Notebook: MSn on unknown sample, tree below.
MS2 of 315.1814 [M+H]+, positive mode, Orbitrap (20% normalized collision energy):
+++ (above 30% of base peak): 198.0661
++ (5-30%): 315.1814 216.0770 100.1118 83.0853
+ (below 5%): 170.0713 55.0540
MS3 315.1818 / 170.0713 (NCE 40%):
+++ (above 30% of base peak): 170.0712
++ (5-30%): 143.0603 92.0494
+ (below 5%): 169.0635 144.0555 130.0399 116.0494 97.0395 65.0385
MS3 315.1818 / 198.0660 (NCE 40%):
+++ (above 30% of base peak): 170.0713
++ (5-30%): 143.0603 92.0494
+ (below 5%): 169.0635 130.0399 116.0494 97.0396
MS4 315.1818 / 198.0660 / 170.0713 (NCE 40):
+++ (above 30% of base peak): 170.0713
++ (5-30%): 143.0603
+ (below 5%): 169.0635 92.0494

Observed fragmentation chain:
C17H23N4O2+, minus C7H15NO2 gives C10H8N3+
C17H23N4O2+, minus C6H15NO gives C11H8N3O+, minus CO gives C10H8N3+
{"formula": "C17H22N4O2", "smiles": "CCC(C)C(CO)NC(=O)c1cccc(Nc2ncccn2)c1"}
